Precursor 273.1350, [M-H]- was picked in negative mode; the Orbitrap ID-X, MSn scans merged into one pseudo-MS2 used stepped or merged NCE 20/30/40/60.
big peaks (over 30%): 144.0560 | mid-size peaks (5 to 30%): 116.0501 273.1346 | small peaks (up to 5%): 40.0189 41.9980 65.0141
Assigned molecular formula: C14H18N4O2. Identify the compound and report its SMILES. CC(C)C(CO)NC(=O)c1cc(-c2ccncc2)n[nH]1.
